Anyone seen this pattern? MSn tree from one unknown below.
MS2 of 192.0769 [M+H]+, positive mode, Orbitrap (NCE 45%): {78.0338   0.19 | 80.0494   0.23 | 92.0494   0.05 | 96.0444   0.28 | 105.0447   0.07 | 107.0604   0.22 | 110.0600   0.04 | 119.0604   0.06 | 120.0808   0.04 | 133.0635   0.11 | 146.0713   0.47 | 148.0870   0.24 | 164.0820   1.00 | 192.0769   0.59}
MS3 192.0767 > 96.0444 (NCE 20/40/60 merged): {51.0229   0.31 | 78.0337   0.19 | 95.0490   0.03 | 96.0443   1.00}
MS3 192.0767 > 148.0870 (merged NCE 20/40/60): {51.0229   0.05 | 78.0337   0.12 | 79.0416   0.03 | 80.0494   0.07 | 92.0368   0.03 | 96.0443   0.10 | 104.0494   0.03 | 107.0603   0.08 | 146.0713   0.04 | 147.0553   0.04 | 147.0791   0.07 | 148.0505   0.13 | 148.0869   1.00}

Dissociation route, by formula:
C9H10N3O2+ -(CO2)-> C8H10N3+
1. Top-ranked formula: C9H9N3O2
2. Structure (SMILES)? c1c(C(=O)O)cnc2c1c(C)nn2C
